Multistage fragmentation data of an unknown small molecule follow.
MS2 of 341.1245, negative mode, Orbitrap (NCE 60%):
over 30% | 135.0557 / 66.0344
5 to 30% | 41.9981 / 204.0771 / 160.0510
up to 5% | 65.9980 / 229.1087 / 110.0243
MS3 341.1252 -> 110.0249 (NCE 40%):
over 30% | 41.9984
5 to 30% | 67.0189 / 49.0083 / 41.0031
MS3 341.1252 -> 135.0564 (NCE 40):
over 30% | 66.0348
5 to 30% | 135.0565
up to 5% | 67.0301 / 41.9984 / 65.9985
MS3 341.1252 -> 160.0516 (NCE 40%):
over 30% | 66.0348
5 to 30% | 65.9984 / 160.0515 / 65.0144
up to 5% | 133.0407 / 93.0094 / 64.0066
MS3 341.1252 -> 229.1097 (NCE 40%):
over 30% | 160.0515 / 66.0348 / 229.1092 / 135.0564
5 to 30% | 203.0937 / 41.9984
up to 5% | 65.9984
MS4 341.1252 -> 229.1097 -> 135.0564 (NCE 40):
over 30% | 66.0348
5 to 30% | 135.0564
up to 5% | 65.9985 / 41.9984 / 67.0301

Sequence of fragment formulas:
C17H17N4O4- -(C12H13N3O2)-> C5H4NO2-
C17H17N4O4- -(C10H10N2O3)-> C7H7N2O-
C17H17N4O4- -(C9H11NO3)-> C8H6N3O-
C17H17N4O4- -(C5H4O3)-> C12H13N4O- -(C5H6N2)-> C7H7N2O-
Adduct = [M-H]-
Formula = C17H18N4O4
Smiles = O=C(c1ccoc1)N1CCN(C(=O)c2cc(=O)[nH]c(C3CC3)n2)CC1
